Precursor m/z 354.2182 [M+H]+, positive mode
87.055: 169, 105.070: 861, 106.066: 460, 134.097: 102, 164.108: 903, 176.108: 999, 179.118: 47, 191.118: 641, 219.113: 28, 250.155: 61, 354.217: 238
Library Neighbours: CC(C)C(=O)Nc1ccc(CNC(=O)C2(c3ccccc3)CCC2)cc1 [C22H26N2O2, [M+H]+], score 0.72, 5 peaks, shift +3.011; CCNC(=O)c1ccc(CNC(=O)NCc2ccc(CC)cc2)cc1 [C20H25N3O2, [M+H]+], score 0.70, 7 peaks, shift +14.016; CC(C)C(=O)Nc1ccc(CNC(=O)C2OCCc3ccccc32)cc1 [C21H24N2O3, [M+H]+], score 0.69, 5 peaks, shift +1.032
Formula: C21H27N3O2
Fragments: 250.155 C13H20N3O2+; 191.118 C11H15N2O+; 176.108 C11H14NO+; 164.108 C10H14NO+; 134.097 C9H12N+; 106.066 C7H8N+; 105.070 C8H9+; 87.055 C3H7N2O+
Groups: amide; urea; benzene ring
Smiles: CC(C)C(=O)Nc1ccc(CNC(=O)N(C)C(C)c2ccccc2)cc1
Instrument: Bruker timsTOF Pro 2
Collision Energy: 20 eV
Ccs: 194.9
